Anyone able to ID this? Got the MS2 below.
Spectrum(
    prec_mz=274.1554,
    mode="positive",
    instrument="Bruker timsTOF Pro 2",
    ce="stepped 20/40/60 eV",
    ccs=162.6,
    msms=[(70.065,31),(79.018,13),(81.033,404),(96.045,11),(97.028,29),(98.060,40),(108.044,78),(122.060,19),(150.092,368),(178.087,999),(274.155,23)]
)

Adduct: [M+H]+
Neutral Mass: 273.1477
Precursor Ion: C15H20N3O2+
Fragments: 178.087 C10H12NO2+, 150.092 C9H12NO+, 108.044 C6H6NO+, 98.060 C5H8NO+, 81.033 C5H5O+, 70.065 C4H8N+
Diagnostic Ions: 70.065 = pyrrolinium (proline/pyrrolidine immonium)
Formula: C15H19N3O2
Rdbe: 8
Groups: amide, pyrrolidine, furan, pyrazole
Smiles: Cc1cc(C)n(Cc2ccc(C(=O)N3CCCC3)o2)n1
